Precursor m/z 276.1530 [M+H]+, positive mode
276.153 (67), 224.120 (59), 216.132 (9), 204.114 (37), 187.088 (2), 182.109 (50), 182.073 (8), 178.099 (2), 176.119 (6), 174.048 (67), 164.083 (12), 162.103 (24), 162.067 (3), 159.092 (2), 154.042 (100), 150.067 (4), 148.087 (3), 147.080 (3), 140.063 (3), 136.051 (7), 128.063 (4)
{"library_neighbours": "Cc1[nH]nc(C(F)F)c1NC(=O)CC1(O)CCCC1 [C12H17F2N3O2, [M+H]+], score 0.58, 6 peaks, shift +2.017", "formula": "C12H19F2N3O2", "precursor_ion": "C12H20F2N3O2+", "fragments": "216.132 C10H16F2N3+; 182.073 C8H9FN3O+; 174.048 C6H6F2N3O+", "groups": "amide, methoxy, pyrazole", "smiles": "CCC(C)C(OC)C(=O)Nc1c(C(F)F)n[nH]c1C", "instrument": "Bruker timsTOF Pro 2", "collision_energy": "stepped 20/40/60 eV", "ccs": "229.6"}
